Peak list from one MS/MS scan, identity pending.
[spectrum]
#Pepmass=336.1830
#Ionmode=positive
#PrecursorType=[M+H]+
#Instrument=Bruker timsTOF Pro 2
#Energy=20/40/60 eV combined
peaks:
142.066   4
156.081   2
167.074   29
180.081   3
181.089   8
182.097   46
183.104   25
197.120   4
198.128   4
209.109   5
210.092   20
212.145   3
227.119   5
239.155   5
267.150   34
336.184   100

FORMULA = C19H21N5O
NAME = 2-cyclopropyl-6-methyl-N-[1-(1H-1,2,4-triazol-1-yl)propan-2-yl]quinoline-4-carboxamide
SMILES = Cc1ccc2nc(C3CC3)cc(C(=O)NC(C)Cn3cncn3)c2c1
